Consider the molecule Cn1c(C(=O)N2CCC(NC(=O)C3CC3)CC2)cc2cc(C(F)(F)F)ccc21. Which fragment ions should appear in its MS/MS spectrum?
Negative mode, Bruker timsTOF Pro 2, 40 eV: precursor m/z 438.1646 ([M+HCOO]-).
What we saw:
big peaks (over 30%): 198.053 [C10H7F3N-]; 392.158 [C20H21F3N3O2-]; 307.107 [C16H14F3N2O-]
mid-size peaks (5 to 30%): 165.102 [C9H13N2O-]; 84.044 [C4H6NO-]; 184.039 [C9H5F3N-]; 110.060 [C6H8NO-]; 108.045 [C6H6NO-]; 167.118 [C9H15N2O-]; 138.093 [C8H12NO-]
small peaks (up to 5%): 364.161 [C19H21F3N3O-]; 193.099
CCS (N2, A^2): 206.8
